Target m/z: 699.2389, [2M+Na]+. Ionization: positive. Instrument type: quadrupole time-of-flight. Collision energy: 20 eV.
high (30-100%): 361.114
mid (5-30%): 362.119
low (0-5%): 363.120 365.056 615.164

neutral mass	338.1242
formula	C17H17F3N2O2
